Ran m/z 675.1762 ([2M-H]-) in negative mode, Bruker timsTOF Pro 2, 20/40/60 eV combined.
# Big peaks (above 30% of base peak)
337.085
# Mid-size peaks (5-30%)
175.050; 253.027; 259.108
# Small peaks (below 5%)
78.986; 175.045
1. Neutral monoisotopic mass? 338.0912
2. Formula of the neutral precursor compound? C13H17F3N2O3S
3. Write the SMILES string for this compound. O=C(CC(C)C)Nc1cc(C(F)(F)F)ccc1NS(C)(=O)=O
4. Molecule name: N-[2-methanesulfonamido-5-(trifluoromethyl)phenyl]-3-methylbutanamide
